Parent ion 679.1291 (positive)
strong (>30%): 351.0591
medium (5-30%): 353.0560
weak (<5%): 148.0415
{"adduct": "[2M+Na]+", "formula": "C14H14F2N2O3S", "smiles": "COc1ccc(S(=O)(=O)N(C)c2ncccc2F)c(C)c1F", "instrument": "Bruker timsTOF Pro 2", "collision_energy": "40 eV", "ccs": "250.0"}
